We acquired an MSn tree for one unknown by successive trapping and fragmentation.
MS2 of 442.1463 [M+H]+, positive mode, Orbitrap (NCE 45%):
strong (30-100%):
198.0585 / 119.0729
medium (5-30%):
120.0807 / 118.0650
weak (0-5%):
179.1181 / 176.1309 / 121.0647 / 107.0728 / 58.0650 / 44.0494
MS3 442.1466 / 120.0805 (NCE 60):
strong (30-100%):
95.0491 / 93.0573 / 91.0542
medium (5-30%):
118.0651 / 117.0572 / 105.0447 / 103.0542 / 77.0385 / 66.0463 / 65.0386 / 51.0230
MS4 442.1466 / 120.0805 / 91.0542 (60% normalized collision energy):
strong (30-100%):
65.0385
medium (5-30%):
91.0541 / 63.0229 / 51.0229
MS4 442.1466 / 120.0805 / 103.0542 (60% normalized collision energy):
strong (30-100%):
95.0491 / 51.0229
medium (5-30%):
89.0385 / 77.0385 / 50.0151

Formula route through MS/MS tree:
C19H28N3O5S2+, minus C11H18N2O5S2 gives C8H10N+, minus CH3N gives C7H7+
C19H28N3O5S2+, minus C11H18N2O5S2 gives C8H10N+, minus H3N gives C8H7+
1. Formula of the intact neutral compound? C19H27N3O5S2
2. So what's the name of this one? Dofetilide
3. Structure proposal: CN(CCOc1ccc(NS(C)(=O)=O)cc1)CCc1ccc(NS(C)(=O)=O)cc1
